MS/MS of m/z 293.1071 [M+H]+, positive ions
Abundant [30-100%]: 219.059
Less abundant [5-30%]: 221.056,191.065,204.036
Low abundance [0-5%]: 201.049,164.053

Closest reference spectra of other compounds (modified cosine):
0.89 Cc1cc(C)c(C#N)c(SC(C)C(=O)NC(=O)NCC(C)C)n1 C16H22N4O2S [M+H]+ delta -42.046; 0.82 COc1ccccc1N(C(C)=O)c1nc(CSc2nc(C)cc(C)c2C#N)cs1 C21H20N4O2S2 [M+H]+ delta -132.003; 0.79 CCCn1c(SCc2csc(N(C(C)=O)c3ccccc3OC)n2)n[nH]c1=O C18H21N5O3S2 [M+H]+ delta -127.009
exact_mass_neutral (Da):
292.0994
Formulas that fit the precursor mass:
C13H16N4O2S (+1.5 ppm), C11H21N2O3PS (-4.2 ppm), C15H14F2N2O2 (-8.6 ppm), C6H16F3N6O2P (-9.0 ppm); 40 CHNOPSFCl formulas within 10 ppm
Which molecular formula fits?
C13H16N4O2S
Which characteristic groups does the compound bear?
amide; imide; nitrile; urea; thioether; pyridine
Suggested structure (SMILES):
CNC(=O)NC(=O)C(C)Sc1nc(C)cc(C)c1C#N
Instrument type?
Bruker timsTOF Pro 2
Which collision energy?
40 eV
Collision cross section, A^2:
166.7
